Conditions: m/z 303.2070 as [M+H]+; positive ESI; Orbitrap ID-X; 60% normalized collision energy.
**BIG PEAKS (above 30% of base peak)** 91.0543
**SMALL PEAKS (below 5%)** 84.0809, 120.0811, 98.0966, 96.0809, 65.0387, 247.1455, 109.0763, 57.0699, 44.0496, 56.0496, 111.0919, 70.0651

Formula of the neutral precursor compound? C18H26N2O2. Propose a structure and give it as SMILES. CC(C)(C)OC(=O)N1CCCC12CN(Cc1ccccc1)C2.
